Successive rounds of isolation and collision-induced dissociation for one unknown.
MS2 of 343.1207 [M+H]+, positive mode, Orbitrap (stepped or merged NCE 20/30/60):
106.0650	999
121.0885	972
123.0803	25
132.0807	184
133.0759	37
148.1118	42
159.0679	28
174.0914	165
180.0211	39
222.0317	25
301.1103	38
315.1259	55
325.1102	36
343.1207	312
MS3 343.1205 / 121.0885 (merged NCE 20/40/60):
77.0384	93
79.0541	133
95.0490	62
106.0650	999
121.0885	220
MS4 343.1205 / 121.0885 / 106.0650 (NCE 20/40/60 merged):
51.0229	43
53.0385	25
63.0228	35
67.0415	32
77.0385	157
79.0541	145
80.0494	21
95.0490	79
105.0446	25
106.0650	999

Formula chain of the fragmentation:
C19H20ClN2O2+, minus C11H9ClNO2 gives C8H11N+, minus CH3 gives C7H8N+
Top-ranked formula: C19H19ClN2O2
Can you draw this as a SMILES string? CCc1ccc(NC2CC(=O)N(c3ccc(Cl)cc3C)C2=O)cc1
Compound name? 1-(4-chloro-2-methylphenyl)-3-(4-ethylanilino)-2,5-pyrrolidinedione
